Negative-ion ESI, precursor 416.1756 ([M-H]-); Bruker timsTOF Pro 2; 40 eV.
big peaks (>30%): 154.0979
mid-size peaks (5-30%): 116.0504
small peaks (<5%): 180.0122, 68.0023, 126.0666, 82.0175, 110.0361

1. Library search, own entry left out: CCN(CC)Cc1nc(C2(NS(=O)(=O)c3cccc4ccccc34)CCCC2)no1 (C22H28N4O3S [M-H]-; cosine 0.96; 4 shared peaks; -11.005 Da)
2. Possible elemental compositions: C18H29F2N5S2 (-0.9 ppm), C20H27N5O3S (-1.4 ppm), C15H24F5N5O3 (+7.1 ppm), C15H33ClFN5OS2 (+7.1 ppm), C17H24N9O2P (+9.2 ppm); 118 CHNOPSFCl formulas within 10 ppm
3. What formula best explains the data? C20H27N5O3S
4. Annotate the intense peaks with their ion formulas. 180.0122 C8H6NO2S-, 154.0979 C7H12N3O-, 116.0504 C8H6N-
5. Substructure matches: tertiary amine, nitrile, sulfonamide, benzene ring
6. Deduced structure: C1CCCC1(NS(=O)(=O)c1cc(C#N)ccc1C)c1noc(CN(CC)CC)n1
7. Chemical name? 5-cyano-N-(1-{5-[(diethylamino)methyl]-1,2,4-oxadiazol-3-yl}cyclopentyl)-2-methylbenzene-1-sulfonamide
